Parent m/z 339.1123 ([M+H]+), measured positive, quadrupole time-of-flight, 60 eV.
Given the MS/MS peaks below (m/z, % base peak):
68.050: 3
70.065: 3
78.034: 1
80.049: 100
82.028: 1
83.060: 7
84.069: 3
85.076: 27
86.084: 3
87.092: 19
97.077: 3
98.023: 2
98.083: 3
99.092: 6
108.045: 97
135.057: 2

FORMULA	C14H18N4O4S
SMILES	O=S(=O)(Cc1ccon1)N1CCN(Cc2ncccc2O)CC1
